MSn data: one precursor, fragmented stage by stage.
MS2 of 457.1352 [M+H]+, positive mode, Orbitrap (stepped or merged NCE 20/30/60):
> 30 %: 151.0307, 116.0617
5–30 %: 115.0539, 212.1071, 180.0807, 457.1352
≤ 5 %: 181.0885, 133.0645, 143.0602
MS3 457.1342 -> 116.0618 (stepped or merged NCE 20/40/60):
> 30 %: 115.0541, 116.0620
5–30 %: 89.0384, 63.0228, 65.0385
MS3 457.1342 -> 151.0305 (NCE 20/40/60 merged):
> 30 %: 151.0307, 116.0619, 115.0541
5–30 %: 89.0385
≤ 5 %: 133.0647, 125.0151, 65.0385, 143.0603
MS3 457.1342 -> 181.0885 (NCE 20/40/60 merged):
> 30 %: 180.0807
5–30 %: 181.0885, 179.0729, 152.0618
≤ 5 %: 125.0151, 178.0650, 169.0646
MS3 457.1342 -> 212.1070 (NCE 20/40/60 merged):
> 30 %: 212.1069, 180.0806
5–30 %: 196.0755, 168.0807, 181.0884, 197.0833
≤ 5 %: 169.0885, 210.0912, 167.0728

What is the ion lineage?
C24H26ClN2O3S+ -(C15H18ClN2O3S)-> C9H8+
C24H26ClN2O3S+ -(C15H18N2O3S)-> C9H8Cl+
Question: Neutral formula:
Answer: C24H25ClN2O3S
Question: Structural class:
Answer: Sulfanilides
Question: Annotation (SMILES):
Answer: COc1ccc(S(=O)(=O)Nc2ccccc2CN(C)CC=Cc2ccc(Cl)cc2)cc1
Question: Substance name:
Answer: kn-92
